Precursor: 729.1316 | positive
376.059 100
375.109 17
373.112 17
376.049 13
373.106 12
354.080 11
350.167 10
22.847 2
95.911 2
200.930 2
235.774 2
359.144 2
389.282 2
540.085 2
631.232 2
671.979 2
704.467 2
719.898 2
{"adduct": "[2M+Na]+", "neutral_mass": "353.0709", "formula": "C14H15F4NO3S", "instrument": "Bruker timsTOF Pro 2", "collision_energy": "40 eV", "ccs": "236.8"}
